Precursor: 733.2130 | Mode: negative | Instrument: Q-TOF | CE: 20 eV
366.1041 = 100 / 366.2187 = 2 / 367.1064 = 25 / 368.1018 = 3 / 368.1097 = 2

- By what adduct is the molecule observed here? [2M-H]-
- Give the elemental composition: C18H17N5O2S
